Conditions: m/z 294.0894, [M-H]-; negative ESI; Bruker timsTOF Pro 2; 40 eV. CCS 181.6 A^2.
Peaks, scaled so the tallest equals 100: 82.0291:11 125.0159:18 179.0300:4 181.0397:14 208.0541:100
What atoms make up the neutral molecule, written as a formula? C15H18ClNO3
Resolved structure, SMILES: Cc1ccc(C(=O)N(CC(C)C(=O)O)C2CC2)cc1Cl
Proper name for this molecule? 3-[1-(3-chloro-4-methylphenyl)-N-cyclopropylformamido]-2-methylpropanoic acid
